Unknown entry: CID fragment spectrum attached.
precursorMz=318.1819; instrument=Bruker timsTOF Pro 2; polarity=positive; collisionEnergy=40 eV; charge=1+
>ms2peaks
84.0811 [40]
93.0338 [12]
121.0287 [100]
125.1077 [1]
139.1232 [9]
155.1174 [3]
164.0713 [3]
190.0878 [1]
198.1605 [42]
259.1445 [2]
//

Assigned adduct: [M+H]+. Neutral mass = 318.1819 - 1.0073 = 317.1746 Da.
Within 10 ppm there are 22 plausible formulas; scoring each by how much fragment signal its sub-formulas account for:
C10H23N9OS 0.0 ppm, 100%
C17H23N3O3 +2.2 ppm, 100%
C12H24ClN7O +4.8 ppm, 100%
C10H20FN9O2 +7.0 ppm, 100%
Rather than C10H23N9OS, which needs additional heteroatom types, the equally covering C17H23N3O3 is selected (+2.2 ppm, RDBE 8).
Main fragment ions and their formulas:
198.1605 C10H20N3O+, loss of C7H4O2
139.1232 C8H15N2+, loss of C9H9NO3
121.0287 C7H5O2+, loss of C10H19N3O
93.0338 C6H5O+, loss of C11H19N3O2
84.0811 C5H10N+, loss of C12H14N2O3; tetrahydropyridinium (piperidine type)
Interpreted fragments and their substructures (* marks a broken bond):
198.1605 *N1CCN(C2CCCN(C)C2=O)CC1
121.0287 *C(=O)c1ccc(O)cc1
93.0338 *c1ccc(O)cc1
Spectrum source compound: CN1CCCC(N2CCN(C(=O)c3ccc(O)cc3)CC2)C1=O, C17H23N3O3.
